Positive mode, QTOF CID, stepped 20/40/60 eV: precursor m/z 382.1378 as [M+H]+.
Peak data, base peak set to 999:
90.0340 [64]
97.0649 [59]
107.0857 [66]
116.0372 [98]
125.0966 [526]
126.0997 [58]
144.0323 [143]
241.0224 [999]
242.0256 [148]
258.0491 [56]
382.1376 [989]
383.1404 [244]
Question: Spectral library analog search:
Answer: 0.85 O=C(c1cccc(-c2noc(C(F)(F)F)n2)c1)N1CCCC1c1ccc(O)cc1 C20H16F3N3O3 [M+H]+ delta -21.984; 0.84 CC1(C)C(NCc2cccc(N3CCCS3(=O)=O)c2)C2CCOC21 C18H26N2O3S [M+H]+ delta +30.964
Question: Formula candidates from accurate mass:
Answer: C13H21F6N3OS (-1.1 ppm), C18H18F3N3O3 (+1.3 ppm), C17H20FN3O6 (-8.1 ppm), C10H19F4N5O6 (+8.9 ppm); 114 CHNOPSFCl formulas within 10 ppm
Question: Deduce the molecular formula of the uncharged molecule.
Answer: C18H18F3N3O3
Question: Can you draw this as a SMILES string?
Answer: CC1(C)C(NC(=O)c2ccc(-c3noc(C(F)(F)F)n3)cc2)C2CCOC21
